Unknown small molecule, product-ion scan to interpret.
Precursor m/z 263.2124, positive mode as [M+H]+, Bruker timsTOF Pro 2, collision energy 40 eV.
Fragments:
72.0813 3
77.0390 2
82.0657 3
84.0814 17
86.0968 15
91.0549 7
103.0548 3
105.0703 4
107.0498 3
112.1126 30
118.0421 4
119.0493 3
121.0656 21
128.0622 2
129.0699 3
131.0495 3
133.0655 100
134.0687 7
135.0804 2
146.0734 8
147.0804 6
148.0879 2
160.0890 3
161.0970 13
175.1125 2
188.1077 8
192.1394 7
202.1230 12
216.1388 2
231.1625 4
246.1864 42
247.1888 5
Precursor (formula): C16H27N2O+. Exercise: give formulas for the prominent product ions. 246.1864 C16H24NO+, 202.1230 C13H16NO+, 161.0970 C11H13O+, 133.0655 C9H9O+, 121.0656 C8H9O+, 112.1126 C7H14N+, 86.0968 C5H12N+, 84.0814 C5H10N+. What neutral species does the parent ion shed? H3N (ammonia) to 246.1864. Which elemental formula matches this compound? C16H26N2O. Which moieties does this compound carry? methoxy, primary amine, tertiary amine, benzene ring, piperidine. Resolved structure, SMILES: C1(c2ccc(OC)cc2)CCN(CC(C)(C)N)CC1.
